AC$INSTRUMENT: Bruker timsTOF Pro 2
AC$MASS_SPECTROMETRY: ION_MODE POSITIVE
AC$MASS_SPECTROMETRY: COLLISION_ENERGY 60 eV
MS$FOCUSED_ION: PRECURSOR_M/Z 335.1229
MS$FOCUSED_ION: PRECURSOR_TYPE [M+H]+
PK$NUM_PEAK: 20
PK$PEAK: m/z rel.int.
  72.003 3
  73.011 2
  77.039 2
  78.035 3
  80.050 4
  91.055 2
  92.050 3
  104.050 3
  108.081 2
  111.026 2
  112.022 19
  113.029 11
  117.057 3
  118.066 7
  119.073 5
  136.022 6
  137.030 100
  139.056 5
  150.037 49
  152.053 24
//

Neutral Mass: 334.1151
Precursor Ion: C17H20FN2O2S+
Fragments: 152.053 C8H10NS+; 150.037 C8H8NS+; 137.030 C7H7NS+
Diagnostic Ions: 91.055 = benzyl/tropylium
Formula: C17H19FN2O2S
Rdbe: 9
Groups: amide; methoxy; benzene ring; thiazole; aryl fluoride
Name: N-[cyclopropyl(4-methyl-1,3-thiazol-2-yl)methyl]-2-(3-fluoro-4-methoxyphenyl)acetamide
Smiles: COc1ccc(CC(=O)NC(c2nc(C)cs2)C2CC2)cc1F
